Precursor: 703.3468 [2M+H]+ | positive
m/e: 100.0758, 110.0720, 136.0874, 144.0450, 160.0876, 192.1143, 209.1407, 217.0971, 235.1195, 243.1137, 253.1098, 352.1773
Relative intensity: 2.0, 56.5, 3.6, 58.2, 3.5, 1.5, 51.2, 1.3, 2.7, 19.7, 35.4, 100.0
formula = C19H21N5O2
fragments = 352.1773 C19H22N5O2+; 144.0450 C9H6NO+; 110.0720 C5H8N3+
smiles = COC1CC(c2nnc3n2CCC3)N(C(=O)c2cc3ccccc3[nH]2)C1
instrument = Bruker timsTOF Pro 2
collision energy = 60 eV
ccs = 251.4
